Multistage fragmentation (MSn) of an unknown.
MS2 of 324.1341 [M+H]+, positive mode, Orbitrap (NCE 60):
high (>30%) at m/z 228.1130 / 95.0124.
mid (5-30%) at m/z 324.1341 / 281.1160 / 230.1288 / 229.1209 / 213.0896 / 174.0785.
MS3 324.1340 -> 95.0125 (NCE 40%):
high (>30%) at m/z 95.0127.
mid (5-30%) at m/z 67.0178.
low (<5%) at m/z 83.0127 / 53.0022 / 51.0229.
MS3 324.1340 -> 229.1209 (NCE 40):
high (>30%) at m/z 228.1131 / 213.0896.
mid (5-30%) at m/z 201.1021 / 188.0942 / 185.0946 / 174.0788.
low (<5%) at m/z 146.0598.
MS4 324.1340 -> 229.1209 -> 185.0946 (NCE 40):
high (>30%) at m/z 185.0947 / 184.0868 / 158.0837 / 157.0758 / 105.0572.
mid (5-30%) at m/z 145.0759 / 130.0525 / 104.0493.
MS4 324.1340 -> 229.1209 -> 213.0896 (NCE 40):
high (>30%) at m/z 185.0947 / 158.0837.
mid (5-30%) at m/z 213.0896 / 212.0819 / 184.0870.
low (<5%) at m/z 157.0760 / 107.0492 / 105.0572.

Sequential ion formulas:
C18H18N3O3+ -(C13H15N3O)-> C5H3O2+
C18H18N3O3+ -(C5H3O2)-> C13H15N3O+ -(C2H4O)-> C11H11N3+
C18H18N3O3+ -(C5H3O2)-> C13H15N3O+ -(CH4)-> C12H11N3O+
{"formula": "C18H17N3O3", "smiles": "COc1cccc(-c2cn3c(n2)N(C(=O)c2ccco2)CCC3)c1", "name": "8-(FURAN-2-CARBONYL)-2-(3-METHOXYPHENYL)-5H,6H,7H,8H-IMIDAZO[1,2-A]PYRIMIDINE"}
